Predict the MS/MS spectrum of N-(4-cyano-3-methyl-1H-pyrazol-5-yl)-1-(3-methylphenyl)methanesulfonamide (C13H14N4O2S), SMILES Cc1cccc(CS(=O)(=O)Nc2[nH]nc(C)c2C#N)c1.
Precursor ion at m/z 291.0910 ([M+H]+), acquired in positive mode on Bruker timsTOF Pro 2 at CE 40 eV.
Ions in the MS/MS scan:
m/z 77.039   10, 77.042   2, 79.053   7, 103.054   6, 105.071   100, 108.053   4, 108.059   2, 135.067   24, 157.079   2
